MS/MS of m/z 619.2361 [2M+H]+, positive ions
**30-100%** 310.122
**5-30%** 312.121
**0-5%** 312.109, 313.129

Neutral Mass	309.1147
Formula	C14H19N3O3S
Instrument	Bruker timsTOF Pro 2
Collision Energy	20 eV
